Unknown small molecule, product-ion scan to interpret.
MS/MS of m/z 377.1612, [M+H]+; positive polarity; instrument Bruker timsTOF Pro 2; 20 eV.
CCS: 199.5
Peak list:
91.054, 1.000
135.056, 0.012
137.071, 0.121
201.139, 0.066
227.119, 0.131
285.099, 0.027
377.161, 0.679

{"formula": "C21H20N4O3", "smiles": "o1c(=O)[nH]c2cc(NC(=O)c3cnn(Cc4ccccc4)c3C(C)C)ccc12"}
